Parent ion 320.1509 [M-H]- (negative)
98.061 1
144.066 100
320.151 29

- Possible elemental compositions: C17H23NO5 (+1.7 ppm), C10H21ClFN9 (-3.3 ppm), C12H24ClN5O3 (+4.4 ppm), C11H24N5O4P (+4.9 ppm); 26 CHNOPSFCl formulas within 10 ppm
- Elemental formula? C17H23NO5
- What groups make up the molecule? carboxylic acid; amide; alcohol; benzene ring; piperidine
- Translate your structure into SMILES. C(C(=O)N1CCCC(O)(C(=O)O)C1)c1cccc(OC(C)C)c1
- Instrument: Bruker timsTOF Pro 2
- Which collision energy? 20 eV
- CCS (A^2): 177.3
